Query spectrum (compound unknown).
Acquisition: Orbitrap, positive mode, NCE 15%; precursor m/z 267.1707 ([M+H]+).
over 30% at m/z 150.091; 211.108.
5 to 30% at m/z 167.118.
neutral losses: C4H8 (butene) to 211.108; C5H8O2 (a Boc group, as isobutene + CO2) to 167.118
formula: C14H22N2O3
smiles: COc1ccccc1C(CN)NC(=O)OC(C)(C)C
